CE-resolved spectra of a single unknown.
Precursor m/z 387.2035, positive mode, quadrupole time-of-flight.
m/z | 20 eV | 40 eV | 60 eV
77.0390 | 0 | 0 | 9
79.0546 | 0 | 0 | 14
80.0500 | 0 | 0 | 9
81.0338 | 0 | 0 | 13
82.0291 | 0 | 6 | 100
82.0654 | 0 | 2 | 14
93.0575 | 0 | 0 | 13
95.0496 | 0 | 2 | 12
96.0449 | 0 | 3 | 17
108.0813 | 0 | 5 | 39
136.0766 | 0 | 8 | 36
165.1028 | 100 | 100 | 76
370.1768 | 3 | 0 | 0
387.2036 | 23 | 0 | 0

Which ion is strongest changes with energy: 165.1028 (C9H13N2O+) at the low end, 82.0291 (C4H4NO+) at the high end.
By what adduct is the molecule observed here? [M+H]+
Annotate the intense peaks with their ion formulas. 165.1028 C9H13N2O+, 136.0766 C8H10NO+, 108.0813 C7H10N+, 96.0449 C5H6NO+, 95.0496 C6H7O+, 93.0575 C6H7N+, 82.0654 C5H8N+, 82.0291 C4H4NO+
What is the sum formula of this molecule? C20H26N4O4
Suggested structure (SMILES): COc1ccccc1N(CCC(N)=O)C(=O)CN1CCCC1c1cc(C)no1
Substance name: 3-[N-(2-methoxyphenyl)-2-[2-(3-methyl-1,2-oxazol-5-yl)pyrrolidin-1-yl]acetamido]propanamide
